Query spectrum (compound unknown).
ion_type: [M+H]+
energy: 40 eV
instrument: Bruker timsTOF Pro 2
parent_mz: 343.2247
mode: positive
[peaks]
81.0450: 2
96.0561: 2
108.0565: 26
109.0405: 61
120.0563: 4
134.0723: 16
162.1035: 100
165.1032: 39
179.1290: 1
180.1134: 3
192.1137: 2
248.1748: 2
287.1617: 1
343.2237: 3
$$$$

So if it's [M+H]+, the molecule itself is 343.2247 - 1.0073 = 342.2174 Da.
Of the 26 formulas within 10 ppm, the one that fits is C18H26N6O (+1.8 ppm, RDBE 9).
Sub-formulas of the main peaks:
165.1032 C9H13N2O+, loss of C9H14N4
162.1035 C9H12N3+, loss of C9H15N3O
134.0723 C7H8N3+, loss of C11H19N3O
120.0563 C6H6N3+, loss of C12H21N3O
109.0405 C5H5N2O+, loss of C13H22N4
108.0565 C5H6N3+, loss of C13H21N3O
The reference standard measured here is 1-(butan-2-yl)-5-methyl-N-[1-(pyridazin-3-yl)piperidin-3-yl]-1H-pyrazole-3-carboxamide, C18H26N6O, CCC(C)n1nc(C(=O)NC2CCCN(c3cccnn3)C2)cc1C.
